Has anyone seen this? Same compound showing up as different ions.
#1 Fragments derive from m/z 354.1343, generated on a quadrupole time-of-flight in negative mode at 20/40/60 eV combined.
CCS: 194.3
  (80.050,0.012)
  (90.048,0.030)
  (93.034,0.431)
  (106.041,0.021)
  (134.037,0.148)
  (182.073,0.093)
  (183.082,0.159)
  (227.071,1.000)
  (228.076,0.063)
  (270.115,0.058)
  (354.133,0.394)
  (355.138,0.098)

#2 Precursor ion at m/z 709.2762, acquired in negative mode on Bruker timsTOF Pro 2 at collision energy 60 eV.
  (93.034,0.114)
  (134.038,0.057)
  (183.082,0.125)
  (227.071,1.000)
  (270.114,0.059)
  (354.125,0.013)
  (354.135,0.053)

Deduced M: 355.1416 from 354.1343 as [M-H]-; 355.1417 from 709.2762 as [2M-H]-.
formula	C20H21NO5
fragments	from the [M-H]- precursor, 227.071 C14H11O3-; 183.082 C13H11O-; 182.073 C13H10O-; 134.037 C8H6O2-; 93.034 C6H5O-
smiles	C(=O)(O)CC1CN(C(=O)c2ccc(COc3ccccc3)cc2)CCO1
